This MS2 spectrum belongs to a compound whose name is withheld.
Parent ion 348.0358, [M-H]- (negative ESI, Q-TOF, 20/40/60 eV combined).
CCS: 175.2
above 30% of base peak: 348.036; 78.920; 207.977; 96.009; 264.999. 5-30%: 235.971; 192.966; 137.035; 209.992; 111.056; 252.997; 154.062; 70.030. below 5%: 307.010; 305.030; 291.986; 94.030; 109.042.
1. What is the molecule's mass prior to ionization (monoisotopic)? 349.0426
2. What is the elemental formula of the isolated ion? C15H15BrN3O2-
3. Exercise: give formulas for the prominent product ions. 264.999 C11H10BrN2O-; 235.971 C10H7BrNO-; 209.992 C9H9BrN-; 207.977 C9H7BrN-; 192.966 C9H6Br-; 137.035 C6H5N2O2-; 111.056 C5H7N2O-; 78.920 Br-
4. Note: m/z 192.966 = C9H6Br-
5. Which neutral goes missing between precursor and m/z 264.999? C4H5NO
6. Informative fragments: 78.920 = bromide
7. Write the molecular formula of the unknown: C15H16BrN3O2
8. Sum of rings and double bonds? 9
9. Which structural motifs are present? urea; benzene ring; aryl bromide
10. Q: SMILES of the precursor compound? Cc1cc(CNC(=O)NC2CCc3c(Br)cccc32)on1
